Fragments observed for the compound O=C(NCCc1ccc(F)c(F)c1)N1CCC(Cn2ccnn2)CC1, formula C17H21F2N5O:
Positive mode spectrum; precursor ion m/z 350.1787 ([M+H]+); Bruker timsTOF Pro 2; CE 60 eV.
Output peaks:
• 68.050/3 <C4H6N+>
• 69.070/5 <C5H9+>
• 70.040/6 <C2H4N3+>
• 77.039/5 <C6H5+>
• 79.054/16 <C6H7+>
• 81.057/3
• 81.070/12 <C6H9+>
• 82.066/5 <C5H8N+>
• 85.040/3 <C3H5N2O+>
• 94.065/4 <C6H8N+>
• 95.024/6
• 96.081/6 <C6H10N+>
• 97.040/89 <C4H5N2O+>
• 98.097/100 <C6H12N+>
• 101.039/6 <C8H5+>
• 111.056/3 <C5H7N2O+>
• 121.045/3 <C8H6F+>
• 124.076/3 <C7H10NO+>
• 141.052/6 <C8H7F2+>
• 165.102/4 <C9H13N2O+>
Collision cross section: 170.9
